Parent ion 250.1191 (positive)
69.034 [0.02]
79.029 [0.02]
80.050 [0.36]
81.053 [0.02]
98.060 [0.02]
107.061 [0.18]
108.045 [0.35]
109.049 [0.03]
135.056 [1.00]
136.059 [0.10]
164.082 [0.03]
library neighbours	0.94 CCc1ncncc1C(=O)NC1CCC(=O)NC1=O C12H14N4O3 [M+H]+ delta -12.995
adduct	[M+H]+
formula	C12H15N3O3
fragments	164.082 C8H10N3O+; 135.056 C7H7N2O+; 108.045 C6H6NO+; 107.061 C6H7N2+; 80.050 C5H6N+
rdbe	7
smiles	C1(CNC(=O)c2cncnc2CC)(C(=O)O)CC1
instrument	Bruker timsTOF Pro 2
collision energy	40 eV
ccs	159.6
